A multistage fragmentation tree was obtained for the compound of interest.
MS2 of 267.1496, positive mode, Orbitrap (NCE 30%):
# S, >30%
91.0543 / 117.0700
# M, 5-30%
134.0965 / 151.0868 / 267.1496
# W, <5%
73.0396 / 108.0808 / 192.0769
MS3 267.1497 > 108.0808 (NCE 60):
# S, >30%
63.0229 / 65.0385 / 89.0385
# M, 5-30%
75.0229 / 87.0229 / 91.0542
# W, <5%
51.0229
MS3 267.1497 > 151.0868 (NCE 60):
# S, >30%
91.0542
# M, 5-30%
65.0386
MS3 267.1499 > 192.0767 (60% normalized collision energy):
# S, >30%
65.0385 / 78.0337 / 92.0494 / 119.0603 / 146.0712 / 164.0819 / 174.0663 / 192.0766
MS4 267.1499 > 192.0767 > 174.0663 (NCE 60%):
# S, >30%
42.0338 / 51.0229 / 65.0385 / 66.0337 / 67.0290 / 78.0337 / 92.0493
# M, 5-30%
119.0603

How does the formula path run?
C17H19N2O+ -(C10H9NO)-> C7H10N+
C17H19N2O+ -(C9H8)-> C8H11N2O+
{"adduct": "[M+H]+", "formula": "C17H18N2O", "smiles": "O=C(NCc1ccccc1)NC1Cc2ccccc2C1"}
